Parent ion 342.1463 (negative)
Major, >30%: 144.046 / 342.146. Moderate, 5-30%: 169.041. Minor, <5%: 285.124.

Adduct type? [M-H]-. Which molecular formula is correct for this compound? C18H21N3O4. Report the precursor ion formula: C18H20N3O4-. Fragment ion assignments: 169.041 C10H5N2O-; 144.046 C9H6NO-. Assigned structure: CNC(=O)C1(COC)CCCN1C(=O)c1cc(=O)c2ccccc2[nH]1. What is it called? 2-(methoxymethyl)-N-methyl-1-(4-oxo-1,4-dihydroquinoline-2-carbonyl)pyrrolidine-2-carboxamide. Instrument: Bruker timsTOF Pro 2. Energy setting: 20/40/60 eV combined. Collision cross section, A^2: 180.1.
